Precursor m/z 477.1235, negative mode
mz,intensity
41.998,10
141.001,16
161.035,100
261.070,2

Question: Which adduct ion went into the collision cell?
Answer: [M-H]-
Question: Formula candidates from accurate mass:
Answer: C24H22N4O5S (-0.7 ppm), C19H21Cl2FN10 (-0.8 ppm), C19H31ClF3O4PS (-2.8 ppm); 199 CHNOPSFCl formulas within 5 ppm
Question: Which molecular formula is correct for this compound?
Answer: C24H22N4O5S
Question: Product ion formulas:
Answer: 141.001 C6H5O2S-, 41.998 CNO-
Question: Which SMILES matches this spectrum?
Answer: Cc1ccc(NC(=O)CCn2c(=O)[nH]c(=O)c3ccccc32)cc1NS(=O)(=O)c1ccccc1
Question: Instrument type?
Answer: Orbitrap ID-X
Question: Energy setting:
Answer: 60% (normalized)
